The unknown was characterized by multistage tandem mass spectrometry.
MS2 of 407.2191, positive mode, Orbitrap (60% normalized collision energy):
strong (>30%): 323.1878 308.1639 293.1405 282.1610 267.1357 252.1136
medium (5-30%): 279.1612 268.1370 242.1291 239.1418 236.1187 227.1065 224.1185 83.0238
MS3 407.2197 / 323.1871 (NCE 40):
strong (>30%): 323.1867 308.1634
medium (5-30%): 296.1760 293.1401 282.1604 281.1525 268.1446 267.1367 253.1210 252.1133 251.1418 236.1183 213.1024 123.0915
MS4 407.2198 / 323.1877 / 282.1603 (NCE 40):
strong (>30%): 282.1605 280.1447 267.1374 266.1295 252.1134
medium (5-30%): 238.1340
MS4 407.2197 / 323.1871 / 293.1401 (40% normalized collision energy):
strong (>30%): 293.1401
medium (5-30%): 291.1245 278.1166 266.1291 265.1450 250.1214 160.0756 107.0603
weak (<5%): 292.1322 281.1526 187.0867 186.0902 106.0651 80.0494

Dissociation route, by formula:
C22H27N6O2+, minus C3H4N2O gives C19H23N4O+, minus C2H3N gives C17H20N3O+
C22H27N6O2+, minus C3H4N2O gives C19H23N4O+, minus C2H6 gives C17H17N4O+
1. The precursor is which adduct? [M+H]+
2. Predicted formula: C22H26N6O2
3. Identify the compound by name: Verucerfont
4. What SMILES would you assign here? Cc1nn2c(NC(CC)c3nc(C)no3)cc(C)nc2c1-c1ccc(OC)cc1C
